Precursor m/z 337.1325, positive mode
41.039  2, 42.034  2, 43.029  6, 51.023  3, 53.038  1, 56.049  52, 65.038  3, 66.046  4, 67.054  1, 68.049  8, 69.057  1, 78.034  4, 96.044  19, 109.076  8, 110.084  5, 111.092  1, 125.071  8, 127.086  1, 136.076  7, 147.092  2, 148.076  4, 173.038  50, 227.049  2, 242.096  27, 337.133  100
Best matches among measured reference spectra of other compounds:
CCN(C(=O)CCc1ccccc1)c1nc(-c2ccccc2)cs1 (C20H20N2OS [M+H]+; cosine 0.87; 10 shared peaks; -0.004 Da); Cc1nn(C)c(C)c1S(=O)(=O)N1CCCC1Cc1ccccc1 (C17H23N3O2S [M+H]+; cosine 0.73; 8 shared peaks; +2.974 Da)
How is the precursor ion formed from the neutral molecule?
[M+H]+
Calculate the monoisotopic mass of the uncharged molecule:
336.1256
Elemental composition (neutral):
C15H20N4O3S
Determine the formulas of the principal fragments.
242.096 C10H16N3O2S+; 173.038 C6H9N2O2S+; 56.049 C3H6N+
Which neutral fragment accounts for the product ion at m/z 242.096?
C5H5NO
In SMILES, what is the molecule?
Cc1nn(C)c(C)c1S(=O)(=O)N1CCC(Oc2ccccn2)C1
Instrument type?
Orbitrap ID-X, MSn scans merged into one pseudo-MS2
CE:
NCE 15/20/30/40/60 merged
